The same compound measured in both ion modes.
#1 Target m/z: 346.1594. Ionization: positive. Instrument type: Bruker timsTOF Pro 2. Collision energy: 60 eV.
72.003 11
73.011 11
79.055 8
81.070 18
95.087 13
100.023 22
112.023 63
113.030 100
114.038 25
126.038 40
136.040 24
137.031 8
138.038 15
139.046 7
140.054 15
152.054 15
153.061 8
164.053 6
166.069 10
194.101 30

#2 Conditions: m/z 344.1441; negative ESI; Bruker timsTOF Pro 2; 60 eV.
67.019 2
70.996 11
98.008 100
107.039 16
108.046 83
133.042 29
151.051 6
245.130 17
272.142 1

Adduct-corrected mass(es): 345.1521 from 346.1594 as [M+H]+, 345.1514 from 344.1441 as [M-H]-.
- What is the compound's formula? C18H23N3O2S
- Identify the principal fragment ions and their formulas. from the [M+H]+ precursor, 194.101 C11H16NS+, 136.040 C7H6NO2+, 126.038 C6H8NS+, 113.030 C5H7NS+, 112.023 C5H6NS+
- Chemical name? 6-methyl-N-[1-(4-methyl-1,3-thiazol-2-yl)cycloheptyl]-4-oxo-1,4-dihydropyridine-3-carboxamide
- Suggested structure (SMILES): C1CCCCC(NC(=O)c2c[nH]c(C)cc2=O)(c2nc(C)cs2)C1
